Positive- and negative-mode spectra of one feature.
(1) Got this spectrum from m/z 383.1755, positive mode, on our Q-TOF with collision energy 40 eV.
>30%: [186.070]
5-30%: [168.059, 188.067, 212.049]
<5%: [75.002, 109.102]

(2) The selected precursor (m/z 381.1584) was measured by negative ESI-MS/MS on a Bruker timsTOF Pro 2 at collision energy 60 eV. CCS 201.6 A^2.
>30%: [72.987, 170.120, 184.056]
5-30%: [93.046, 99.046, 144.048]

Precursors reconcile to 382.1682 from 383.1755 as [M+H]+, 382.1657 from 381.1584 as [M-H]-.
MolecularFormula:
C17H26N4O4S
Peak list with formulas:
from the [M+H]+ precursor, 186.070 C7H12N3OS+, 168.059 C7H10N3S+, 109.102 C8H13+
Propose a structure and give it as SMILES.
CC(NC(=O)Nc1nnc(C2CCOCC2)s1)C1CC(C(=O)O)C1(C)C
